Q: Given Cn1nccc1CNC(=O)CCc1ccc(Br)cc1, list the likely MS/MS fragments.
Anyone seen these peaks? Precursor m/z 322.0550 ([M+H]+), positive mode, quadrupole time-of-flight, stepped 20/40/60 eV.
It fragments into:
95.0606	100 = C5H7N2+,
322.0555	37 = C14H17BrN3O+,
83.0606	17 = C4H7N2+,
168.9652	6 = C7H6Br+,
104.0624	4 = C8H8+,
182.9811	3 = C8H8Br+
Collision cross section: 157.2
